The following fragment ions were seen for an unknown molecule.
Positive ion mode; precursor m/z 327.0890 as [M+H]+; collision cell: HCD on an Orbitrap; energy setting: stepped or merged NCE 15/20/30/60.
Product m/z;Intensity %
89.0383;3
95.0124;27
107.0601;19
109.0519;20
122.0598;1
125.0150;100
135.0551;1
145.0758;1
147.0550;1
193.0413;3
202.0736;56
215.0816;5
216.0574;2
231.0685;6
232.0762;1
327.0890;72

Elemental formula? C18H15ClN2O2. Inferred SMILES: c1(NC(=O)c2ccco2)ccc(NCc2ccc(Cl)cc2)cc1.
